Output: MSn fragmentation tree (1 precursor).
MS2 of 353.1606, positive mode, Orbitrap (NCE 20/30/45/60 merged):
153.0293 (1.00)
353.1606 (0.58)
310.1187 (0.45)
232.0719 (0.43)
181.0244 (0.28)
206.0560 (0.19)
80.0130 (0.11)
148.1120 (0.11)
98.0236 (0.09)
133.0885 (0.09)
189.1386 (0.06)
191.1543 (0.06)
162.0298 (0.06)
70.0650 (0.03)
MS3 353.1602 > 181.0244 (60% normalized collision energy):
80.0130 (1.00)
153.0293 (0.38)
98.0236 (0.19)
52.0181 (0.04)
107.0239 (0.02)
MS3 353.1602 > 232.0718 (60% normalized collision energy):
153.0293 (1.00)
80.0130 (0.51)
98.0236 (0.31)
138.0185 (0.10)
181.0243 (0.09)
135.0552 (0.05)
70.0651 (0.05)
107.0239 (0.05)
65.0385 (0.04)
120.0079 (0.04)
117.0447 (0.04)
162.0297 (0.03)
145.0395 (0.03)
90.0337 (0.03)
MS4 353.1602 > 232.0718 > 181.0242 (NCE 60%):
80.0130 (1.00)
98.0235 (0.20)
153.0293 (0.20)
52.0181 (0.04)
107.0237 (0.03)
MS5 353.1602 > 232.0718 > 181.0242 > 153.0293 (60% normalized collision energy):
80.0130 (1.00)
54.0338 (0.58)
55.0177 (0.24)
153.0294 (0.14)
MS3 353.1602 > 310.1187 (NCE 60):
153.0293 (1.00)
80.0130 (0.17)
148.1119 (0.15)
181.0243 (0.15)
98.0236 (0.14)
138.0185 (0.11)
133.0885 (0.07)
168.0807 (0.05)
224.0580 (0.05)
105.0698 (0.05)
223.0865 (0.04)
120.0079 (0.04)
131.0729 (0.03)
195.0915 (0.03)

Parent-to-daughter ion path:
C19H21N4O3+ -(C8H11N)-> C11H10N3O3+
C19H21N4O3+ -(C2H5N)-> C17H16N3O3+
What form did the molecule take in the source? [M+H]+. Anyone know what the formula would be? C19H20N4O3. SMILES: Cc1cccc(N2CCN(C(=O)c3ccc4oc(=O)[nH]c4n3)CC2)c1C.
